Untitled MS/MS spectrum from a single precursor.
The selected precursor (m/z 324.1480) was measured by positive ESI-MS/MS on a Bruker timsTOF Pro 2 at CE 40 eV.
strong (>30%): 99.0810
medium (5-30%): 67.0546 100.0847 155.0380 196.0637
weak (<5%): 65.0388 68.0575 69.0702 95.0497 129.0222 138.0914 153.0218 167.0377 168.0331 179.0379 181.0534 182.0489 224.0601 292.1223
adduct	[M+H]+
formula	C16H22ClN3O2
groups	amide; methoxy; pyridine; piperazine; aryl chloride
smiles	COCC1(C(=O)N2CCN(c3ncccc3Cl)CC2)CCC1
